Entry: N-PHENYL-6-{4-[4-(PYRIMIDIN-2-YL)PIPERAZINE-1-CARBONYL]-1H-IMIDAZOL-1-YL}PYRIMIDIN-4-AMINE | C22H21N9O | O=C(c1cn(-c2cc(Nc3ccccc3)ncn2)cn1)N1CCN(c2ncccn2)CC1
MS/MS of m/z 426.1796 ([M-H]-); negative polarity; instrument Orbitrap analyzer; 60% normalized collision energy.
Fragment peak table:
+++ [above 30% of base peak]: 65.998,94.040 [C4H4N3-],117.045 [C7H5N2-],144.019 [C7H2N3O-],262.072 [C14H8N5O-]
++ [5-30%]: 65.014 [C3HN2-],141.045,163.098 [C8H11N4-],185.082,195.066,235.061,236.093 [C13H10N5-]
